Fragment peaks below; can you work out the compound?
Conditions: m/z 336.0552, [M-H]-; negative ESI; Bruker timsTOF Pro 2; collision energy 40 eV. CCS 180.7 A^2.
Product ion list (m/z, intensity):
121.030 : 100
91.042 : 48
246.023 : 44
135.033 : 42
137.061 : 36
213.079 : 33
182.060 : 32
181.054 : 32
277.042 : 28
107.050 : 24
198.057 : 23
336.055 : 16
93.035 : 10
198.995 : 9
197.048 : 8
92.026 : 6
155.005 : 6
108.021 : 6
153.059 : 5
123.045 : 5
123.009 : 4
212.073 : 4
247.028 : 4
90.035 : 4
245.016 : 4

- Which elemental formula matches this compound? C15H15NO6S
- Annotated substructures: carboxylic acid; methoxy; aniline nitrogen; sulfonamide; benzene ring
- Structure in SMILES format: COc1cccc(OC)c1S(=O)(=O)Nc1cccc(C(=O)O)c1
- So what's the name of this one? 3-(2,6-dimethoxybenzenesulfonamido)benzoic acid
